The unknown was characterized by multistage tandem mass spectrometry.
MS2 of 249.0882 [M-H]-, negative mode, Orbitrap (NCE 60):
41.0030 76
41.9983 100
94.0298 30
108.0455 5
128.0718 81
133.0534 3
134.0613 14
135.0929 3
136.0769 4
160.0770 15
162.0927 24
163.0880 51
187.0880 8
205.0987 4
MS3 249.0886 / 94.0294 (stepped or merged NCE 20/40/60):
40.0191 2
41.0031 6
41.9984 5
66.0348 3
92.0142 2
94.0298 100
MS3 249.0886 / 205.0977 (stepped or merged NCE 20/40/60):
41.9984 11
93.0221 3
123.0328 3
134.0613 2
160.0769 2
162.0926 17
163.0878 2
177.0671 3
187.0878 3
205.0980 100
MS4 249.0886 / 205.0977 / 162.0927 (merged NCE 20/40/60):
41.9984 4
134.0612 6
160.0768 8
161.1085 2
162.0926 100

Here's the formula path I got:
C12H13N2O4-, minus C7H9NO3 gives C5H4NO-
C12H13N2O4-, minus CO2 gives C11H13N2O2-, minus CHNO gives C10H12NO-
Formula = C12H14N2O4
Smiles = C1CCCN(C(=O)c2ccc(=O)[nH]c2)C1C(=O)O
